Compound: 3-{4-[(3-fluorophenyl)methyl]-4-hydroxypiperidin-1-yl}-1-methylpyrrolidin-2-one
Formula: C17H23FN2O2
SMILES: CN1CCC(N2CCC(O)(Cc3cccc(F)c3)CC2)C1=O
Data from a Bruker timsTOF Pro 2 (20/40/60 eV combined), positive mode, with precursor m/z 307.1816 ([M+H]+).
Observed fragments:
98.061   10 = C5H8NO+
99.068   6 = C5H9NO+
99.092   24 = C5H11N2+
109.045   13 = C7H6F+
127.087   100 = C6H11N2O+
218.135   7 = C14H17FN+
289.171   78 = C17H22FN2O+
307.182   37 = C17H24FN2O2+
